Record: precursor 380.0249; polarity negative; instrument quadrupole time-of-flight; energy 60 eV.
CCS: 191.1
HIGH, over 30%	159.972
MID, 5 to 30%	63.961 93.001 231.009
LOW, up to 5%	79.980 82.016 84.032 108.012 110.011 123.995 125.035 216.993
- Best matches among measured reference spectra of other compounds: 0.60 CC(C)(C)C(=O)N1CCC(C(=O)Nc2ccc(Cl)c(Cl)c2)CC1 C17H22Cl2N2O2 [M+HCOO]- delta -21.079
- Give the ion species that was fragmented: [M-H]-
- Predicted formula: C13H17Cl2N3O4S
- Major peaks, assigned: 231.009 C9H9Cl2N2O-; 159.972 C6H4Cl2N-; 123.995 C6H3ClN-; 93.001 C2H5O2S-; 63.961 O2S-
- Predicted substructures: amide; sulfonamide; benzene ring; aryl chloride
- What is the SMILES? CCS(=O)(=O)NCC(=O)N(C)CC(=O)Nc1ccc(Cl)c(Cl)c1
- Molecule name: N-{[(3,4-dichlorophenyl)carbamoyl]methyl}-2-ethanesulfonamido-N-methylacetamide
